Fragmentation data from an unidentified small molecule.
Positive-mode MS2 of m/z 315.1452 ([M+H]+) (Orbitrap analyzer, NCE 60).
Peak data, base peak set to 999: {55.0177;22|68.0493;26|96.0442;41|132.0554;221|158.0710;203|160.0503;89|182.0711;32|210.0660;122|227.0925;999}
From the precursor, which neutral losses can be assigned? C4H8O2 (C4H8O2) to 227.0925. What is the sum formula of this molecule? C16H18N4O3. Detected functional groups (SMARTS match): ester, benzene ring, imidazole, pyrazole. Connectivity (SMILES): CCOC(=O)CCc1c(C)[nH]n(-c2nc3ccccc3[nH]2)c1=O.
